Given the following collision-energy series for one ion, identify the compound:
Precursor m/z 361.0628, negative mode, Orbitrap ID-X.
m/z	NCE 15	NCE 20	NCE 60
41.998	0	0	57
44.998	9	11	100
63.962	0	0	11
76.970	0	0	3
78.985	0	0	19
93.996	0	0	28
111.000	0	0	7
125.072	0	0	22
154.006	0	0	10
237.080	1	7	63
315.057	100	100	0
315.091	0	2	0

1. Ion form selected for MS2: [M+HCOO]-
2. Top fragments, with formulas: 315.057 C13H16ClN2O3S-; 237.080 C12H14ClN2O-; 125.072 C6H9N2O-; 93.996 CH4NO2S-; 78.985 CH3O2S-; 63.962 O2S-; 41.998 CNO-
3. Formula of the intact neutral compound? C13H17ClN2O3S
4. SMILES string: CS(=O)(=O)N1CCCC(NC(=O)c2cccc(Cl)c2)C1
